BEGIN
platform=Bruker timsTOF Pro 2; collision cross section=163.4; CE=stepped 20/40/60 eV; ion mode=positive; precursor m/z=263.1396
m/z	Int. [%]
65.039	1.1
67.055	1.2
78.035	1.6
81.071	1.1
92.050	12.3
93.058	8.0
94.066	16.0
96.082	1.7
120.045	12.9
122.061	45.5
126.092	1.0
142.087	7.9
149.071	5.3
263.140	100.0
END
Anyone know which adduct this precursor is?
[M+H]+
Formula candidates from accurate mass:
C7H18N8OS (-0.4 ppm), C14H18N2O3 (+2.2 ppm), C7H15FN8O2 (+8.1 ppm); 13 CHNOPSFCl formulas within 10 ppm
Empirical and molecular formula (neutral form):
C14H18N2O3
Proposed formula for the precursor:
C14H19N2O3+
Peak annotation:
122.061 C7H8NO+; 120.045 C7H6NO+; 94.066 C6H8N+
What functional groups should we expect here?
carboxylic acid, amide, pyridine, piperidine
Annotation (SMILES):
Cc1cncc(C(=O)N2CC(C(=O)O)CCC2C)c1
Compound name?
6-methyl-1-(5-methylpyridine-3-carbonyl)piperidine-3-carboxylic acid
